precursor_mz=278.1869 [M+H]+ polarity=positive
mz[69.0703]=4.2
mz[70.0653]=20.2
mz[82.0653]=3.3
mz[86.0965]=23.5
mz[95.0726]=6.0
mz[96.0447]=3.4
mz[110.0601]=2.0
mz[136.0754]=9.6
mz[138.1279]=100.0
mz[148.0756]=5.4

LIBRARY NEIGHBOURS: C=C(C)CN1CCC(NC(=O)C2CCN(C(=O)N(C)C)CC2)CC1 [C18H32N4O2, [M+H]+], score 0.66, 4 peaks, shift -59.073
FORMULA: C15H23N3O2
FRAGMENTS: 148.0756 C9H10NO+; 138.1279 C9H16N+; 136.0754 C8H10NO+; 96.0447 C5H6NO+; 95.0726 C6H9N+; 86.0965 C5H12N+; 70.0653 C4H8N+; 69.0703 C5H9+
SMILES: CCCCC(C(N)=O)N1CCC(Oc2ccccn2)C1
INSTRUMENT: Bruker timsTOF Pro 2
COLLISION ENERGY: 40 eV
CCS: 162.3
